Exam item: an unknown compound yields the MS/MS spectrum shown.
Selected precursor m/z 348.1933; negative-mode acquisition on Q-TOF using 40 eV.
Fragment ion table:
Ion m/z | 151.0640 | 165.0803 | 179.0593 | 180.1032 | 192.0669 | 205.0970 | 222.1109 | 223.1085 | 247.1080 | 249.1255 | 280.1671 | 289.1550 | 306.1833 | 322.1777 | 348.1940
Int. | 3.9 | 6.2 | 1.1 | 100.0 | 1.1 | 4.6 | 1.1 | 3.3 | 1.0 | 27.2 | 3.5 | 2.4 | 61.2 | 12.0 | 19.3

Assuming [M-H]-, what neutral mass results? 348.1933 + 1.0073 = 349.2006 Da.
Elemental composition C18H27N3O4 (+1.2 ppm, RDBE 7), picked from 28 formulas within 10 ppm.
Top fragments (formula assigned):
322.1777 C16H24N3O4-, loss of acetylene (C2H2)
306.1833 C16H24N3O3-, loss of ketene (C2H2O)
249.1255 C13H17N2O3-, loss of C5H9NO
205.0970 C11H13N2O2-, loss of C7H13NO2
180.1032 C10H14NO2-, loss of C8H12N2O2
165.0803 C9H11NO2-, loss of C9H15N2O2
151.0640 C8H9NO2-, loss of C10H17N2O2
Fragment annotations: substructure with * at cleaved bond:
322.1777 *Cc1c(C(=O)N2CCCN(C(C)=O)CC2)[nH]c(C)c1C(=O)OC
306.1833 *N1CCCN(C(=O)c2[nH]c(C)c(C(=O)OC)c2CCC)CC1
180.1032 *c1[nH]c(C)c(C(=O)OC)c1CCC
151.0640 *Cc1c(*)[nH]c(C)c1C(=O)OC
It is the C18H27N3O4 compound drawn as CCCc1c(C(=O)N2CCCN(C(C)=O)CC2)[nH]c(C)c1C(=O)OC.
